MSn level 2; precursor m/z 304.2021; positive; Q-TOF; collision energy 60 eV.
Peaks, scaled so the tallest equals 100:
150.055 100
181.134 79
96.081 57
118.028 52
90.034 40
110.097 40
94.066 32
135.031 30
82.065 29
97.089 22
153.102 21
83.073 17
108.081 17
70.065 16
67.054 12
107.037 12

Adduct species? [M+H]+
Neutral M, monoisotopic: 303.1947
Determine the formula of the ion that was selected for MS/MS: C17H26N3O2+
Main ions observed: 181.134 C10H17N2O+, 150.055 C8H8NO2+, 118.028 C7H4NO+, 96.081 C6H10N+, 90.034 C6H4N+
Which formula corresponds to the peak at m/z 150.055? C8H8NO2+
m/z 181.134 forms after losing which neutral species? C7H9NO
From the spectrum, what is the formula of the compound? C17H25N3O2
Equivalents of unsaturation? 7
Contained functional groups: amide, methoxy, tertiary amine, pyridine, piperidine, pyrrolidine
2D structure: COc1cc(CC(=O)N2CCC3(CCN(C)CC3)C2)ccn1
